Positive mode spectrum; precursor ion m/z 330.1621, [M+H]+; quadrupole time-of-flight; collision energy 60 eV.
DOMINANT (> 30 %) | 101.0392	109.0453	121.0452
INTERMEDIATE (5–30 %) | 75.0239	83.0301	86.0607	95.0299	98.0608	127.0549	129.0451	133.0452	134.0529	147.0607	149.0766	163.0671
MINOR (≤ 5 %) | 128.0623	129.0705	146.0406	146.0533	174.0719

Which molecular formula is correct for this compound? C18H20FN3O2. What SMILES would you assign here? C(CN1CCCC1=O)c1nc(C2(c3ccc(F)cc3)CCC2)no1.
